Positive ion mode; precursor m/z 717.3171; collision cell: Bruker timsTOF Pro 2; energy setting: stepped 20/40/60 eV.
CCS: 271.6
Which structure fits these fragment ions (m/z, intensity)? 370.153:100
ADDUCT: [2M+Na]+
FORMULA: C21H21N3O2
PRECURSOR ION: C42H42N6NaO4+
